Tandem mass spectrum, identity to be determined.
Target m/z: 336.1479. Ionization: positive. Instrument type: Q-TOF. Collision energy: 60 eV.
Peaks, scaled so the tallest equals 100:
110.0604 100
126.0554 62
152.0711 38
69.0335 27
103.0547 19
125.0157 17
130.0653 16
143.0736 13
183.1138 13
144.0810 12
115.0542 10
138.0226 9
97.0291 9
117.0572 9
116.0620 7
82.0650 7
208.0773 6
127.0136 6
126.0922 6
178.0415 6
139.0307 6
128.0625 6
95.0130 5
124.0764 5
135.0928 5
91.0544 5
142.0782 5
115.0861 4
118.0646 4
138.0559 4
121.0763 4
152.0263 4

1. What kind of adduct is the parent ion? [M+H]+
2. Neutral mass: 335.1401
3. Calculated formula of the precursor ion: C17H23ClN3O2+
4. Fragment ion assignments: 152.0711 C8H10NO2+; 126.0554 C6H8NO2+; 110.0604 C6H8NO+; 103.0547 C8H7+; 69.0335 C4H5O+
5. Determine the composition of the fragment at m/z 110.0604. C6H8NO+
6. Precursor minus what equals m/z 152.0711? C9H13ClN2
7. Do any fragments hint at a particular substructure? 125.0157 = chlorobenzyl
8. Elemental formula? C17H22ClN3O2
9. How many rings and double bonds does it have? 8
10. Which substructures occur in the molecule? amide, tertiary amine, benzene ring, piperazine, aryl chloride
11. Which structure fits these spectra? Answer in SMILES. CNC(=O)C1(C(=O)N2CCN(C)C(c3ccccc3Cl)C2)CC1
